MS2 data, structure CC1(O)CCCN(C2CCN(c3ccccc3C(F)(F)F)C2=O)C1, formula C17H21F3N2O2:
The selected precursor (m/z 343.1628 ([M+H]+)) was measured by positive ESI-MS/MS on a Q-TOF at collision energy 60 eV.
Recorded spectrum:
MZ	Int. [%]	label
80.050	4	C5H6N+
82.065	100	C5H8N+
96.081	14	C6H10N+
97.089	21	C6H11N+
127.036	12	C7H5F2+
145.026	6	C7H4F3+
154.047	25	C8H6F2N+
172.037	5	C8H5F3N+
174.053	5	C8H7F3N+
180.063	5
208.058	34
209.066	17
